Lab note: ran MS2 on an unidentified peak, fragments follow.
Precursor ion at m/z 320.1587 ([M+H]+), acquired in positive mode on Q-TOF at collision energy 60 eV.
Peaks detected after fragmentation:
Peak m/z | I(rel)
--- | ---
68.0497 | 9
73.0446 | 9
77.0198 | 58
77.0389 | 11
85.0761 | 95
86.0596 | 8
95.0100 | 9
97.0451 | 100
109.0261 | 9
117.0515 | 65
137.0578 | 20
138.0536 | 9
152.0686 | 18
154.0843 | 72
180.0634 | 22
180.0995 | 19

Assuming [M+H]+, subtracting the adduct gives 320.1587 - 1.0073 = 319.1514 Da for the neutral.
At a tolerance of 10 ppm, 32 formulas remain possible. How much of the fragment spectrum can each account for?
C9H18FN9O3 -0.8 ppm, 89%
C14H20F3N3O2 +2.1 ppm, 100%
C13H22FN3O5 -9.2 ppm, 89%
Under C14H20F3N3O2, m/z 77.0198 reads as C3H3F2+; under C9H18FN9O3 it has no valid formula.
The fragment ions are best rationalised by C14H20F3N3O2 (delta +2.1 ppm, RDBE 5).
My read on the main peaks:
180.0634 C7H9F3NO+, loss of C7H12N2O
154.0843 C6H11F3N+, loss of C8H10N2O2
137.0578 C6H8F3+, loss of C8H13N3O2
117.0515 C6H7F2+, loss of C8H14FN3O2
97.0451 C6H6F+, loss of C8H15F2N3O2
85.0761 C4H9N2+, loss of C10H12F3NO2
77.0198 C3H3F2+, loss of C11H18FN3O2
Give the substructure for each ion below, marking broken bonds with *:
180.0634 *C(=O)N1CCCC(C(F)(F)F)C1
154.0843 *N1CCCC(C(F)(F)F)C1
137.0578 *CCCC(C*)C(F)(F)F
The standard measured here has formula C14H20F3N3O2 and structure C(=O)(CCc1nc(CCC)no1)N1CCCC(C(F)(F)F)C1.
